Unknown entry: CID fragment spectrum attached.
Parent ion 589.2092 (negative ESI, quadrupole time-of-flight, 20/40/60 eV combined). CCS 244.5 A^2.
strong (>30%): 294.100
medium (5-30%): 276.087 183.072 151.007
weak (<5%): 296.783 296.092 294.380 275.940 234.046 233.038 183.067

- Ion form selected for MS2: [2M-H]-
- Based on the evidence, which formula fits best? C14H18ClN3O2
- What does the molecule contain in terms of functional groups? amide, lactam, aniline nitrogen, benzene ring, aryl chloride
- Tentative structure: N(CCC)c1ccc(Cl)cc1NC(=O)C1CCC(=O)N1
